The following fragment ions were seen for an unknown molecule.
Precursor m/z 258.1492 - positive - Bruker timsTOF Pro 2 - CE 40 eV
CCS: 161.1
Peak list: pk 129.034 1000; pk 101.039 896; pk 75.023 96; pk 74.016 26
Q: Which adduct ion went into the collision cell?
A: [M+H]+
Q: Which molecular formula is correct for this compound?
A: C16H19NO2
Q: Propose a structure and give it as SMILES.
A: C#Cc1ccc(C(=O)N2CCCC2C(O)CC)cc1
Q: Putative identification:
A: 1-[(2R)-1-(4-ethynylbenzoyl)pyrrolidin-2-yl]propan-1-ol
